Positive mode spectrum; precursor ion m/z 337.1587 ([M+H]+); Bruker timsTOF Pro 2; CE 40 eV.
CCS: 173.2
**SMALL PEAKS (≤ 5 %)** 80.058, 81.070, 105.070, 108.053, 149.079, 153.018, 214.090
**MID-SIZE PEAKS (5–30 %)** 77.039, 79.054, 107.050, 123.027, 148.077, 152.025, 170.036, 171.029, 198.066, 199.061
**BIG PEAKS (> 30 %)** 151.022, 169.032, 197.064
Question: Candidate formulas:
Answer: C25H20O (0.0 ppm), C11H23F3N2O6 (+1.8 ppm), C17H24N2O3S (+2.0 ppm), C18H17FN6 (+4.6 ppm), C16H27Cl2FN2 (-6.3 ppm); 50 CHNOPSFCl formulas within 10 ppm
Question: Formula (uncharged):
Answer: C17H24N2O3S
Question: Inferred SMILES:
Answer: CCS(=O)(=O)c1ccccc1CCNC(=O)C1CC(N)C2CC12
